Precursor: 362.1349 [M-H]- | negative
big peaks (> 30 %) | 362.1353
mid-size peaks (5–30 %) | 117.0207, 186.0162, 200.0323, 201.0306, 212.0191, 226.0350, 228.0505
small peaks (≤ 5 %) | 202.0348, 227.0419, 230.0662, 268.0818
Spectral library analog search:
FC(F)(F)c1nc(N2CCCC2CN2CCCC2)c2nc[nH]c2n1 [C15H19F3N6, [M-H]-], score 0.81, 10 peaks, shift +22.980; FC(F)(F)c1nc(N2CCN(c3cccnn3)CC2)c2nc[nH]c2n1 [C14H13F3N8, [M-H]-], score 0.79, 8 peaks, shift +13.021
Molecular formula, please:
C16H16F3N7
Degree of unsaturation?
11
What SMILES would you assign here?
FC(F)(F)c1nc(N2CCCN(c3ccccn3)CC2)c2nc[nH]c2n1
Which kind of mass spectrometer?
Bruker timsTOF Pro 2
Collision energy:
stepped 20/40/60 eV
CCS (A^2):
178.8
